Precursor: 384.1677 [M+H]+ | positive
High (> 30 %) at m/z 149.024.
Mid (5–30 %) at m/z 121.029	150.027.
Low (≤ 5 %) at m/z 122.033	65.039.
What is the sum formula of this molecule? C19H21N5O4. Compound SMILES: c1(C(=O)N2CCCC2C(=O)N2CCn3nc(C)nc3C2)ccc2c(c1)OCO2. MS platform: Bruker timsTOF Pro 2. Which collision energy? 60 eV. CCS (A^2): 187.2.
